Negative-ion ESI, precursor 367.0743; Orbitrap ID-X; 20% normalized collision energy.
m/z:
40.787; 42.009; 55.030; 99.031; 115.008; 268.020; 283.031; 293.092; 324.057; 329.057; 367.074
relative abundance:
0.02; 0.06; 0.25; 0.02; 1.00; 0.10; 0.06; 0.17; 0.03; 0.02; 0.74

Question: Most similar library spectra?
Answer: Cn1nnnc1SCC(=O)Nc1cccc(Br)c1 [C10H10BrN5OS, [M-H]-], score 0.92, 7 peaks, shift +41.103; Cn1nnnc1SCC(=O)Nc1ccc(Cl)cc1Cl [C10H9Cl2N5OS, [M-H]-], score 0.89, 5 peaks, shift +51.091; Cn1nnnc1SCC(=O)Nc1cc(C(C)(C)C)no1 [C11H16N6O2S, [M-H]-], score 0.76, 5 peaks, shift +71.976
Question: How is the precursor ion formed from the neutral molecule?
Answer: [M-H]-
Question: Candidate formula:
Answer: C14H17ClN6O2S
Question: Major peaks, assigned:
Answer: 283.031 C12H12ClN2O2S-, 268.020 C12H11ClNO2S-, 115.008 C2H3N4S-
Question: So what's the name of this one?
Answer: N-[5-chloro-2-(morpholin-4-yl)phenyl]-2-[(1-methyl-1H-tetrazol-5-yl)sulfanyl]acetamide
Question: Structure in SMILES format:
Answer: Cn1nnnc1SCC(=O)Nc1cc(Cl)ccc1N1CCOCC1
